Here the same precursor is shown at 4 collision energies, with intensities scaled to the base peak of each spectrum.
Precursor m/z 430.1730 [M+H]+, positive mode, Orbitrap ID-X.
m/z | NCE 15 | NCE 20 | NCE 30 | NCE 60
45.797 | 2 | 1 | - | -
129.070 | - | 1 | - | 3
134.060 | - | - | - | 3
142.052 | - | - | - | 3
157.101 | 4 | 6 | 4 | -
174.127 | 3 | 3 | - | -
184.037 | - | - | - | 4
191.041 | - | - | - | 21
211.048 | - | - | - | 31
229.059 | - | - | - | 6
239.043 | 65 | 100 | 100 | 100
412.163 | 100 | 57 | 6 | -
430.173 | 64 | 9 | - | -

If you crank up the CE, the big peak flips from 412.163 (C23H21F3N3O+) to 239.043 (C11H6F3N2O+).
fragments: 412.163 C23H21F3N3O+; 239.043 C11H6F3N2O+; 211.048 C10H6F3N2+; 191.041 C10H5F2N2+
formula: C23H22F3N3O2
smiles: O=C(c1ccc(-n2ccc(C(F)(F)F)n2)cc1)N1CCC(C(O)c2ccccc2)CC1
